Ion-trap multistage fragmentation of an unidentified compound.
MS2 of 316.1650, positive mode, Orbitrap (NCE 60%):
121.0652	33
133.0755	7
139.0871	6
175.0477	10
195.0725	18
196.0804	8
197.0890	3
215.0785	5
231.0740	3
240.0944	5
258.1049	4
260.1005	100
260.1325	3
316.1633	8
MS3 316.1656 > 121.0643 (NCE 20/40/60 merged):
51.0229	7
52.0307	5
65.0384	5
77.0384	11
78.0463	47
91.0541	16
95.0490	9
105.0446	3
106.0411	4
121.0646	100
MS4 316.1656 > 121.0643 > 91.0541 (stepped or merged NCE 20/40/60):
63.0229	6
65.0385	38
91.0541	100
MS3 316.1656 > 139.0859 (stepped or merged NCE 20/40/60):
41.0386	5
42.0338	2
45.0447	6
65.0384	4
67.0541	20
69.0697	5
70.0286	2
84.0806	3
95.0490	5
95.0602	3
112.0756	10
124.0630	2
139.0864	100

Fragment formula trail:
C17H22N3O3+ -(C9H13N3O2)-> C8H9O+ -(CH2O)-> C7H7+
C17H22N3O3+ -(C10H11NO2)-> C7H11N2O+
1. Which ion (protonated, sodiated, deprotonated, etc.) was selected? [M+H]+
2. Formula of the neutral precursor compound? C17H21N3O3
3. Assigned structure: c1cc(OC)ccc1CNC(=O)Cn1cnc(C(C)C)cc1=O
